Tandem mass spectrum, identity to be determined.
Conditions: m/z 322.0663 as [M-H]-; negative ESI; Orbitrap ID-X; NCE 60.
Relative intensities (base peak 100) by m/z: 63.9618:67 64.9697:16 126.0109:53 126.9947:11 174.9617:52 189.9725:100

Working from [M-H]-: M = 322.0663 + 1.0073 = 323.0736 Da.
Entry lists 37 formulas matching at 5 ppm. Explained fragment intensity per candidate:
C11H19Cl2N5S -0.8 ppm, 72%
C14H14FN3O3S -1.3 ppm, 100%
C15H18NO3PS -2.9 ppm, 100%
C16H18ClNO2S -3.4 ppm, 100%
C11H15F2N3O4S -4.8 ppm, 100%
Fragment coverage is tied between C16H18ClNO2S and C14H14FN3O3S; the assignment is C16H18ClNO2S (-3.4 ppm, RDBE 8).
Main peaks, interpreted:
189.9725 C6H5ClNO2S-, loss of C10H12
174.9617 C6H4ClO2S-, loss of C10H13N
64.9697 HO2S-, loss of C16H16ClN
63.9618 O2S-, loss of C16H17ClN
Explained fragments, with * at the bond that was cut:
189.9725 *NS(=O)(=O)c1ccc(Cl)cc1
174.9617 *S(=O)(=O)c1ccc(Cl)cc1
We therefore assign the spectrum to CC(CCc1ccccc1)NS(=O)(=O)c1ccc(Cl)cc1, a compound of formula C16H18ClNO2S.
No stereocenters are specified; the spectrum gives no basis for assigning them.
